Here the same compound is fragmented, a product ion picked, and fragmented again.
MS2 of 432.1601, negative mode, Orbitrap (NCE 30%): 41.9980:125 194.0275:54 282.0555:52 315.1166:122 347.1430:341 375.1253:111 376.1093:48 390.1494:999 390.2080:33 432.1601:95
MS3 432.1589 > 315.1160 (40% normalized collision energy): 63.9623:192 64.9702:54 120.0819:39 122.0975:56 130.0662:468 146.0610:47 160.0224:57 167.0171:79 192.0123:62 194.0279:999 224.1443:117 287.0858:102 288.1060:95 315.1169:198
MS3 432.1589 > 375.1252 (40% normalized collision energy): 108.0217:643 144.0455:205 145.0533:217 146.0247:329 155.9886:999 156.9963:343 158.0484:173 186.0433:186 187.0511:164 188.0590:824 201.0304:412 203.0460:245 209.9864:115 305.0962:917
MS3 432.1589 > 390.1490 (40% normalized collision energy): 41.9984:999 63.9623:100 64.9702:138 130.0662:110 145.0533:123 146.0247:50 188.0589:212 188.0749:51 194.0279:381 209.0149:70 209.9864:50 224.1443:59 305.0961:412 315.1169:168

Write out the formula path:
C21H26N3O5S- -(C4H7NO3)-> C17H19N2O2S-
C21H26N3O5S- -(C2H2O)-> C19H24N3O4S-
{"adduct": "[M-H]-", "formula": "C21H27N3O5S", "smiles": "COc1ccc(-c2c(C)noc2NC(C)=O)cc1S(=O)(=O)NCCC1=CCCCC1", "name": "N-[4-(3-{[2-(CYCLOHEX-1-EN-1-YL)ETHYL]SULFAMOYL}-4-METHOXYPHENYL)-3-METHYL-1,2-OXAZOL-5-YL]ACETAMIDE"}
